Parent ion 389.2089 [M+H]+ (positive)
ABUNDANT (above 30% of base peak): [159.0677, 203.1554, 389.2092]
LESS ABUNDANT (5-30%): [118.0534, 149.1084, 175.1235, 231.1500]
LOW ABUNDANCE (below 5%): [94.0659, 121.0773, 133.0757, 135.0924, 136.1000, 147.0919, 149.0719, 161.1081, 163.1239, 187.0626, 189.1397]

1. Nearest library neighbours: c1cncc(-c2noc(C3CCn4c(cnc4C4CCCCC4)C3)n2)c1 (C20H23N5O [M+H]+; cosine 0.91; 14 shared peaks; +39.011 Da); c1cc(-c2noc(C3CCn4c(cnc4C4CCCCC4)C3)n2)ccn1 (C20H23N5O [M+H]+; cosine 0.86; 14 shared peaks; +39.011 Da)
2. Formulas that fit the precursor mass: C22H24N6O (+1.2 ppm), C18H32N2O5S (-4.0 ppm), C11H30Cl2N10O (+9.0 ppm), C15H31ClF2N4O3 (-9.4 ppm); 76 CHNOPSFCl formulas within 10 ppm
3. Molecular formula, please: C22H24N6O
4. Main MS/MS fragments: 203.1554 C13H19N2+, 175.1235 C11H15N2+, 159.0677 C8H7N4+, 149.1084 C9H13N2+, 118.0534 C7H6N2+
5. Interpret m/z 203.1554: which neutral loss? C9H6N4O
6. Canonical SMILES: c1ccn2c(-c3noc(C4CCn5c(cnc5C5CCCCC5)C4)n3)cnc2c1
7. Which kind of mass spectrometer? Bruker timsTOF Pro 2
8. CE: 20/40/60 eV combined
9. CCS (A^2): 198.6
